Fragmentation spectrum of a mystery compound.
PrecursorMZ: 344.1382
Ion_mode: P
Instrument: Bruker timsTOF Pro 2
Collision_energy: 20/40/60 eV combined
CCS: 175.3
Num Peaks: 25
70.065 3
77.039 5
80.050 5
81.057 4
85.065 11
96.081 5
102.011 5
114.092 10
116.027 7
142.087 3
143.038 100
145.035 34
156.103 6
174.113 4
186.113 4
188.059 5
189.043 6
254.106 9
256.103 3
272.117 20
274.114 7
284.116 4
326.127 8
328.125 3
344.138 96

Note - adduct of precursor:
[M+H]+
Give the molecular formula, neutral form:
C15H22ClN3O4
2D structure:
Cc1nn(CC(=O)N(CCC(=O)O)CC2CCCO2)c(C)c1Cl
Any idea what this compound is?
3-[2-(4-chloro-3,5-dimethyl-1H-pyrazol-1-yl)-N-[(oxolan-2-yl)methyl]acetamido]propanoic acid
